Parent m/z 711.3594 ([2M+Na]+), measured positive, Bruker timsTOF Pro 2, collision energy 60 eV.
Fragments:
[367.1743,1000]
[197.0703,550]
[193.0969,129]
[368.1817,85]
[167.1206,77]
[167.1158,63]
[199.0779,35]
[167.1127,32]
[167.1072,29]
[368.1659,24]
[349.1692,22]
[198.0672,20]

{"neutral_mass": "344.1848", "precursor_ion": "C36H48N8NaO6+", "fragments": "367.1743 C18H24N4NaO3+, 167.1158 C7H16N2NaO+", "formula": "C18H24N4O3", "rdbe": "9", "groups": "amide; urea; benzene ring", "smiles": "CCC(C)NC(=O)CCNC(=O)NCc1cc(-c2ccccc2)no1"}
